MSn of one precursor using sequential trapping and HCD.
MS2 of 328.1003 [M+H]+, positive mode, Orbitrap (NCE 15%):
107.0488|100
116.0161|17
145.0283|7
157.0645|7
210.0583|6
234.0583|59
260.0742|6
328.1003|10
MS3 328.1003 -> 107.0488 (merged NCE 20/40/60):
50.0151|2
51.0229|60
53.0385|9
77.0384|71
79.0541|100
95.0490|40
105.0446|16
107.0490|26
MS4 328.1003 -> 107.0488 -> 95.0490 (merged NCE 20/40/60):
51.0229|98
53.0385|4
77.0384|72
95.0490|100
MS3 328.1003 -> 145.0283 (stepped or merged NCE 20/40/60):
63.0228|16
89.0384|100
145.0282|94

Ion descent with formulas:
C18H18NO3S+ -(C11H11NO2S)-> C7H7O+ -(C)-> C6H7O+
C18H18NO3S+ -(C9H13NOS)-> C9H5O2+
formula: C18H17NO3S
smiles: O=C(c1cc2ccccc2o1)N1CCSC(c2ccco2)CC1
